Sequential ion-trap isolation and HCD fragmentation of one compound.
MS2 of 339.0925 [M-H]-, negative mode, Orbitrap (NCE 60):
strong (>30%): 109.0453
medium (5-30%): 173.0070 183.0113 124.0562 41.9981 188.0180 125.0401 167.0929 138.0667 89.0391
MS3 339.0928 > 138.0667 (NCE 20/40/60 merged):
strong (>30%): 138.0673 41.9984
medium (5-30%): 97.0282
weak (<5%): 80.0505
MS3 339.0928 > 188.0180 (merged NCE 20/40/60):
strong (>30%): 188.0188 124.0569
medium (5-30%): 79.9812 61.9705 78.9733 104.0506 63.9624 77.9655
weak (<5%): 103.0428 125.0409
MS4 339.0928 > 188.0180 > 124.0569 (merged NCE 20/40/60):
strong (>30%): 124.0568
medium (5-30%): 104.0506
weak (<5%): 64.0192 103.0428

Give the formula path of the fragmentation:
C14H16FN4O3S- -(C8H8FNO2S)-> C6H8N3O-
Question: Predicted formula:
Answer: C14H17FN4O3S
Question: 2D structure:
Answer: Cc1cc(F)cc(S(=O)(=O)N2CCCC(c3n[nH]c(=O)[nH]3)C2)c1
